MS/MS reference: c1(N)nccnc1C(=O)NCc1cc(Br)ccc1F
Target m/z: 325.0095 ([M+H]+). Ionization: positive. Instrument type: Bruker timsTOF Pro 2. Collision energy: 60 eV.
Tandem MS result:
m/z,intensidad,asignación
67.029,20,
69.044,2,
89.039,2,C7H5+
94.040,48,C4H4N3+
96.056,5,C4H6N3+
107.030,54,C7H4F+
108.037,100,C7H5F+
186.956,49,C7H5BrF+
200.062,5,C11H7FN3+
CCS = 171.2
